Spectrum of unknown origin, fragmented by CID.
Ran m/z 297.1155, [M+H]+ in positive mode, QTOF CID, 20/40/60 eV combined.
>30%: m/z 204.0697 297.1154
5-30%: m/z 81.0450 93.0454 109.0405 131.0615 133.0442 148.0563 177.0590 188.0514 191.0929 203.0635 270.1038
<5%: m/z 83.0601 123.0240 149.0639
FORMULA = C16H13FN4O
GROUPS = aniline nitrogen; benzene ring; pyridine; pyrimidine; aryl fluoride
SMILES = n1cncc(CNc2ccc(Oc3ccc(F)cc3)cn2)c1
